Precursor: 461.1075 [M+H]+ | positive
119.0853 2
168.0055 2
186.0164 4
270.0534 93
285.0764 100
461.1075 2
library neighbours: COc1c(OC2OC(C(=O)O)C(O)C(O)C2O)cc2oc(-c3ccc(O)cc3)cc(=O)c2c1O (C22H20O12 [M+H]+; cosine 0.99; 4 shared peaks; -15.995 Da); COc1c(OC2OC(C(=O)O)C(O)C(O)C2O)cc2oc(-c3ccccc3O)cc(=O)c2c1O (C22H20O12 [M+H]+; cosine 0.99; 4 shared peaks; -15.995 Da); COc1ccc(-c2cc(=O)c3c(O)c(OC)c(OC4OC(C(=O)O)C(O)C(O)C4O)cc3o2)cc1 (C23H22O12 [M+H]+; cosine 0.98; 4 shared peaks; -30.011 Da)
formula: C22H20O11
class: Flavonoids / Flavonoid glycosides
np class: Shikimates and Phenylpropanoids; Flavonoids
smiles: COc1c(OC2OC(C(=O)O)C(O)C(O)C2O)cc2oc(-c3ccccc3)cc(=O)c2c1O
name: oroxylin A glucuronide
main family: Lamiaceae
instrument: Orbitrap ID-X
collision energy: merged NCE 15/20/60
